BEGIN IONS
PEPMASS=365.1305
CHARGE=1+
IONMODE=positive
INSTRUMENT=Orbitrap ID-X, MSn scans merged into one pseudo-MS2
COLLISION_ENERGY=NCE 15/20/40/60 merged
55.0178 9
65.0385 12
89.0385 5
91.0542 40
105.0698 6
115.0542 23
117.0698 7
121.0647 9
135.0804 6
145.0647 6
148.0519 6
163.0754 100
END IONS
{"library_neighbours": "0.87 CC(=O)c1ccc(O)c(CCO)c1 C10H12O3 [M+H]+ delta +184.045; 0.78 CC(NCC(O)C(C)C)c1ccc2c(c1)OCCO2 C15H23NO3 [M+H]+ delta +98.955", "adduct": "[M+H]+", "formula": "C18H18F2N2O4", "rdbe": "10"}
